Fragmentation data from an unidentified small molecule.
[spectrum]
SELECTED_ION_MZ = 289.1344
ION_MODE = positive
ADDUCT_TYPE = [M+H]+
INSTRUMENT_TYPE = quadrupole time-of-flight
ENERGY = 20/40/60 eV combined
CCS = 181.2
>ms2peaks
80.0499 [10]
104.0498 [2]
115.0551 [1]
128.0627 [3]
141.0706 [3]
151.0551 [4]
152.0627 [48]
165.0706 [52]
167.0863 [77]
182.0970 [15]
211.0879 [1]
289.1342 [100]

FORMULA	C19H16N2O
SMILES	O=C(NC(c1ccccc1)c1ccccc1)c1ccncc1
NAME	N-(diphenylmethyl)pyridine-4-carboxamide
